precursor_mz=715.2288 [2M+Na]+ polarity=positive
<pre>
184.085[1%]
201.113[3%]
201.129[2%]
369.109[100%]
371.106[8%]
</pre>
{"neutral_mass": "346.1197", "formula": "C17H19ClN4O2", "groups": "amide; benzene ring; pyrrolidine; aryl chloride", "smiles": "O=C(COc1ccccc1Cl)NCC1CCCN1c1cccnn1", "name": "2-(2-chlorophenoxy)-N-{[1-(pyridazin-3-yl)pyrrolidin-2-yl]methyl}acetamide", "instrument": "Bruker timsTOF Pro 2", "collision_energy": "40 eV", "ccs": "262.1"}
